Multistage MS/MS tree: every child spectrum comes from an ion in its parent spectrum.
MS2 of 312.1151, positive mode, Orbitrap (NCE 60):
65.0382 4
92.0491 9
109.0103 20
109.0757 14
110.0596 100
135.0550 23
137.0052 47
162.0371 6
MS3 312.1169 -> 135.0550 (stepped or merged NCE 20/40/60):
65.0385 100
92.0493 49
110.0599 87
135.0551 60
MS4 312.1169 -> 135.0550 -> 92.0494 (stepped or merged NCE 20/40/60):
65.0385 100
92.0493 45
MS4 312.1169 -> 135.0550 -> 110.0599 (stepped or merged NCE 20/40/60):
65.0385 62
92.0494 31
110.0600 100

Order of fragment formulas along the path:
C17H18N3OS+ -(C10H11NS)-> C7H7N2O+ -(CHNO)-> C6H6N+
Adduct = [M+H]+
Formula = C17H17N3OS
Smiles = O=C(CC(c1ccsc1)n1cccc1)NCc1ccccn1
Name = EiM08-39258
